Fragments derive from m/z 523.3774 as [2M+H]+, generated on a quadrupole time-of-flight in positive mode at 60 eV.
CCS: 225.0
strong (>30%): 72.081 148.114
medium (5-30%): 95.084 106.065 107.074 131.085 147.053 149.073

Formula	C15H23N3O
Fragments	148.114 C10H14N+; 106.065 C7H8N+; 72.081 C4H10N+
Groups	aniline nitrogen, urea, benzene ring
Smiles	CC(C)Nc1cccc(CNC(=O)N(C)C2CC2)c1
Name	3-cyclopropyl-3-methyl-1-({3-[(propan-2-yl)amino]phenyl}methyl)urea
